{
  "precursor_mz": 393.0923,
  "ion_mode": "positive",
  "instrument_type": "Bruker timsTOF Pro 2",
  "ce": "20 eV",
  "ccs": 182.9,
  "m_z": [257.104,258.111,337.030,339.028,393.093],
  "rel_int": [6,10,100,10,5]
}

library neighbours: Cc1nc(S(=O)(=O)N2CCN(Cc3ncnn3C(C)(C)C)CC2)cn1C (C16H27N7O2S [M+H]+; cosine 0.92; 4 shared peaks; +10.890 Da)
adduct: [M+H]+
formula: C17H21BrN4O2
fragments: 337.030 C13H14BrN4O2+, 258.111 C13H14N4O2+, 257.104 C13H13N4O2+
neutral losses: C4H8 (butene) to 337.030
smiles: Cc1cc2c(cc1Br)N(C(=O)c1ncn(C(C)(C)C)n1)CC(C)O2
name: 6-bromo-4-(1-tert-butyl-1H-1,2,4-triazole-3-carbonyl)-2,7-dimethyl-3,4-dihydro-2H-1,4-benzoxazine
